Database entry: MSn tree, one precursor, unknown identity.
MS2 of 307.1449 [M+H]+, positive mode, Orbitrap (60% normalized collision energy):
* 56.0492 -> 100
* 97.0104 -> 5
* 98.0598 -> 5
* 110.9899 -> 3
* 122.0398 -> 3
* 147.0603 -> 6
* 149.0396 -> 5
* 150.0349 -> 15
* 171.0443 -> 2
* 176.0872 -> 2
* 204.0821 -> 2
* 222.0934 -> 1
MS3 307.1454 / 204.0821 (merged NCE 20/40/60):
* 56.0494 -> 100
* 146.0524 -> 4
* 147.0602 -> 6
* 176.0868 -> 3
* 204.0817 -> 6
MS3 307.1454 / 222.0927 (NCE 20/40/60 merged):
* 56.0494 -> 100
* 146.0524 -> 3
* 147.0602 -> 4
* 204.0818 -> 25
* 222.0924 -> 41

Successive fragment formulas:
C16H20FN2O3+, minus C4H9NO2 gives C12H11FNO+
C16H20FN2O3+, minus C4H7NO gives C12H13FNO2+
What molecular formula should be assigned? C16H19FN2O3. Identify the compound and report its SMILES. CC1=C(C(=O)OC(C)C)C(c2ccccc2F)NC(=O)N1C.
